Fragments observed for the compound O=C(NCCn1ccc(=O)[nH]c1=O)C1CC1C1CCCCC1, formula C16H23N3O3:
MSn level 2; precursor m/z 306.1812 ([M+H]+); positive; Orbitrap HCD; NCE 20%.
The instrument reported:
tall (>30%) | 151.112; 133.101; 91.054
medium (5-30%) | 306.182; 194.154; 67.054
short (<5%) | 156.077; 107.085
